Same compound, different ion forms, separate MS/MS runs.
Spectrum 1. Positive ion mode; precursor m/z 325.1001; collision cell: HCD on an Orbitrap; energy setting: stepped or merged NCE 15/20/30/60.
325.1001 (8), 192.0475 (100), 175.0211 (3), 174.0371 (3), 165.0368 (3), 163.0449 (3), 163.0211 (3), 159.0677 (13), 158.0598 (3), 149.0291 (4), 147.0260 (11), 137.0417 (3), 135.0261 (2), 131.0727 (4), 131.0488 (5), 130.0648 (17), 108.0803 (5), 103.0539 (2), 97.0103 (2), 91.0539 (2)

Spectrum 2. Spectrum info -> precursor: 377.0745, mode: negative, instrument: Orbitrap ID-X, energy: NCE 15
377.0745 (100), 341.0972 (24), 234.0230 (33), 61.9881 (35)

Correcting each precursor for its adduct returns 342.1034 from 325.1001 as [M+H-H2O]+, 342.1051 from 377.0745 as [M+Cl]-.
formula: C18H18N2O3S
fragments: from the [M+Cl]- precursor, 341.0972 C18H17N2O3S-; 234.0230 C11H8NO3S-
smiles: Cc1ccccc1NC(=O)NCC(O)c1ccc(-c2ccco2)s1
